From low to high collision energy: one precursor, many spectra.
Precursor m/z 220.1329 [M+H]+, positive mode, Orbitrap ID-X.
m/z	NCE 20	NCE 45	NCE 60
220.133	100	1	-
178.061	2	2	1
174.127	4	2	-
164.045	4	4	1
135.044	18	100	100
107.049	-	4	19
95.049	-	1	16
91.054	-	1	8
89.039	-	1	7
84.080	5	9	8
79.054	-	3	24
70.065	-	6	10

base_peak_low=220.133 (C13H18NO2+); base_peak_high=135.044 (C8H7O2+)
- For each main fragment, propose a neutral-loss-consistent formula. 135.044 C8H7O2+; 107.049 C7H7O+; 95.049 C6H7O+; 79.054 C6H7+
- MolecularFormula: C13H17NO2
- Annotated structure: O=C(O)c1cccc(CN2CCCCC2)c1
